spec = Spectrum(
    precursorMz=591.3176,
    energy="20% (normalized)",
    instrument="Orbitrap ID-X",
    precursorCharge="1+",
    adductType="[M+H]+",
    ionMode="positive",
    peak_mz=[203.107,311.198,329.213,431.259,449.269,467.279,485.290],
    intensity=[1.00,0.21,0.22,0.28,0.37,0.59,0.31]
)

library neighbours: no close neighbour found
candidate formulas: C25H52ClN2O9P (+0.7 ppm), C32H46O10 (+2.1 ppm), C25H46F4N4O5S (-3.7 ppm); 187 CHNOPSFCl formulas within 5 ppm
formula: C32H46O10
fragments: 485.290 C29H41O6+, 467.279 C29H39O5+, 449.269 C29H37O4+, 329.213 C21H29O3+, 203.107 C13H15O2+
class: Triterpenoids
smiles: CC(=O)OC(C)(C)C=CC(=O)C(C)(O)C1C(O)CC2(C)C3CC=C(C(C)(C)C(=O)O)C(CC(=O)O)C3(C)C(=O)CC12C
